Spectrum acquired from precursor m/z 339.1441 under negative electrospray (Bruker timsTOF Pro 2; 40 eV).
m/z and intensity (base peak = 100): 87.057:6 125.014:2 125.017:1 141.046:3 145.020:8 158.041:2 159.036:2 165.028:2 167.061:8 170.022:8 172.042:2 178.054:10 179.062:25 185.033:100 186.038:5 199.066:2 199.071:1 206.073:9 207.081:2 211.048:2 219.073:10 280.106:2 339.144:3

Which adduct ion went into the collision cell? [M-H]-. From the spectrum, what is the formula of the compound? C16H19F3N4O. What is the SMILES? CNC(=O)CN1CCC(Nc2cc(C#N)ccc2C(F)(F)F)CC1.
